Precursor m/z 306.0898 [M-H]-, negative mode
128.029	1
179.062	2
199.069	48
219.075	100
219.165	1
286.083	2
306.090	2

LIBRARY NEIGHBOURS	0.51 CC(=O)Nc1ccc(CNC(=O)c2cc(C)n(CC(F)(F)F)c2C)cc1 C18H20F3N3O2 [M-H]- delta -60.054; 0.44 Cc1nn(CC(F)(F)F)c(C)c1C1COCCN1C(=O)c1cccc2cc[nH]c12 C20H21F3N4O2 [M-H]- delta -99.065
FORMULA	C12H16F3N3OS
SMILES	CCc1nnc(NC(=O)C2CCCC(C(F)(F)F)C2)s1
NAME	N-(5-ethyl-1,3,4-thiadiazol-2-yl)-3-(trifluoromethyl)cyclohexane-1-carboxamide
INSTRUMENT	Bruker timsTOF Pro 2
COLLISION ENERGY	40 eV
CCS	168.7
